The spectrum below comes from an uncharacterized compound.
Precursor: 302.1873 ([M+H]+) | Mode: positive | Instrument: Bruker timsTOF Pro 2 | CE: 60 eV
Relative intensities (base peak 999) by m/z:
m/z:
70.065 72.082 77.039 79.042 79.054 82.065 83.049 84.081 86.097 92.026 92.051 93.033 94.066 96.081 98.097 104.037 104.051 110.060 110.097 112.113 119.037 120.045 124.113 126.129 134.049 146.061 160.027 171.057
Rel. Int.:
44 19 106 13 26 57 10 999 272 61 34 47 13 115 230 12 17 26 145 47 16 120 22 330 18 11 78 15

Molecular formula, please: C17H23N3O2
Top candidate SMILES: CCCN1CCCC(c2nc(-c3ccccc3OC)no2)C1
